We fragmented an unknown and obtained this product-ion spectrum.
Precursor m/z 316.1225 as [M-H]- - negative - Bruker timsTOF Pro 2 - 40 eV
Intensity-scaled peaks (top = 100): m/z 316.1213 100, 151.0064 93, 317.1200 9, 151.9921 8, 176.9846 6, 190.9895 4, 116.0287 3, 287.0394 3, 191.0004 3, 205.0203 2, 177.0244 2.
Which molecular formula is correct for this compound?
C17H20ClN3O
Predicted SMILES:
N#Cc1ccc(NC(=O)CCN2CC3CCCC3C2)cc1Cl
